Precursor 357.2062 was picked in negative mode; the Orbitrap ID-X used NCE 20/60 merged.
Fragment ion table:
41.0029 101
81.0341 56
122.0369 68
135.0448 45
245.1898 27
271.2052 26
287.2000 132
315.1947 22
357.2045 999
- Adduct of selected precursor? [M-H]-
- Neutral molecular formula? C22H30O4
- Structure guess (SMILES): c1c(O)cc(O)cc1CCCCCCCCCCc1cc(O)cc(O)c1
